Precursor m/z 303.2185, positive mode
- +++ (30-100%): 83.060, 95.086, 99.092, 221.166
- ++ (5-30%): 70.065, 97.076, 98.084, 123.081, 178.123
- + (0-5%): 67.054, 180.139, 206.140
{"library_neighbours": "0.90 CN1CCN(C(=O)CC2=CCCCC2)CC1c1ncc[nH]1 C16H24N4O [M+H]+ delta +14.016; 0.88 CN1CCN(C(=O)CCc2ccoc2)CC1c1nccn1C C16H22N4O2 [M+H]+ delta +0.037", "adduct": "[M+H]+", "formula": "C17H26N4O", "smiles": "CN1CCN(C(=O)CC2=CCCCC2)CC1c1nccn1C", "instrument": "Bruker timsTOF Pro 2", "collision_energy": "40 eV", "ccs": "169.9"}
